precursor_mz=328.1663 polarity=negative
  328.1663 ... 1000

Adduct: [M-H]-
Neutral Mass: 329.1739
Formula: C18H23N3O3
Instrument: Orbitrap ID-X
Collision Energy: 20% (normalized)
